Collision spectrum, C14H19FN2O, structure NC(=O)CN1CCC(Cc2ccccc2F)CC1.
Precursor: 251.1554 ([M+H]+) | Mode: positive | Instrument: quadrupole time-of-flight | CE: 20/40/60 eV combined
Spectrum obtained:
High, above 30% of base peak at m/z 206.135	109.045	251.156.
Mid, 5-30% at m/z 70.065	83.029.
Low, below 5% at m/z 96.081	135.061	163.093.
Collision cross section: 160.5
